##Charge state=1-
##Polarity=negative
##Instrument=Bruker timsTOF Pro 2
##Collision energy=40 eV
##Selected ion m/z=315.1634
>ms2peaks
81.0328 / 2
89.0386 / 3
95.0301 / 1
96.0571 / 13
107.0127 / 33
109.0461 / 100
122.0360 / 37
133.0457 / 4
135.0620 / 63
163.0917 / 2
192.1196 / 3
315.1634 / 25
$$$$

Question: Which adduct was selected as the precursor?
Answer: [M-H]-
Question: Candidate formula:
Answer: C17H21FN4O
Question: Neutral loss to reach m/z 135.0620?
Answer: C8H12N4O
Question: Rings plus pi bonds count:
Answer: 9
Question: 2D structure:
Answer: Cn1nccc1NC(=O)N1CCC(Cc2cccc(F)c2)CC1
